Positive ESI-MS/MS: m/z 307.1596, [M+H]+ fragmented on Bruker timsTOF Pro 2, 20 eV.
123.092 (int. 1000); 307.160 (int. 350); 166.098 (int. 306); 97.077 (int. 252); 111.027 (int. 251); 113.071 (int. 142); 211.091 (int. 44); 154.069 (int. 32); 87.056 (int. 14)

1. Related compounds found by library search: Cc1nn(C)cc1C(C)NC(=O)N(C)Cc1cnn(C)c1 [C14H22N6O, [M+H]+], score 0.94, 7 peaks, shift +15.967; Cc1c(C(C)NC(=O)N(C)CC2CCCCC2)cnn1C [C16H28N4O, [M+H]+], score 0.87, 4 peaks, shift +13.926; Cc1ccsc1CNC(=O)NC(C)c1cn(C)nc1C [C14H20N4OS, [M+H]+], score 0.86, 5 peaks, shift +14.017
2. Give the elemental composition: C15H22N4OS
3. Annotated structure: Cc1ccc(CN(C)C(=O)NC(C)c2cnn(C)c2C)s1
